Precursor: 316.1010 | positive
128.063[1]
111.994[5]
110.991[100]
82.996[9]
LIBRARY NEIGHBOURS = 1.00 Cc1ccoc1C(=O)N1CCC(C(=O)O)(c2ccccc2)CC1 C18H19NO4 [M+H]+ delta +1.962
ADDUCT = [M+H]+
FORMULA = C17H17NO3S
FRAGMENTS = 110.991 C5H3OS+, 82.996 C4H3S+
SMILES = O=C(c1cccs1)N1CCC(C(=O)O)(c2ccccc2)CC1
INSTRUMENT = Bruker timsTOF Pro 2
COLLISION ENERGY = 60 eV
CCS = 172.9
